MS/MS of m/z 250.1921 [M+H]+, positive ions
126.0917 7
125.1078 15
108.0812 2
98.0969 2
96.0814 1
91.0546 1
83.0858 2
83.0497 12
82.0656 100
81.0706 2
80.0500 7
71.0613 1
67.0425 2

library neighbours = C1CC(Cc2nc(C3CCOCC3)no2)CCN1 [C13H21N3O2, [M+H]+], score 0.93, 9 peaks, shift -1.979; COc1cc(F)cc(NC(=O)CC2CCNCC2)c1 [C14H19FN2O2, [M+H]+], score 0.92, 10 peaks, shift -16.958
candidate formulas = C14H23N3O (+2.9 ppm), C12H28NO2P (-3.8 ppm), C13H28ClNO (-4.5 ppm), C7H20FN9 (+9.0 ppm); 5 CHNOPSFCl formulas within 10 ppm
formula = C14H23N3O
fragments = 125.1078 C7H13N2+, 82.0656 C5H8N+
smiles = C1CCC(c2noc(CC3CCNCC3)n2)CC1
instrument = Bruker timsTOF Pro 2
collision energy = 40 eV
ccs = 164.5
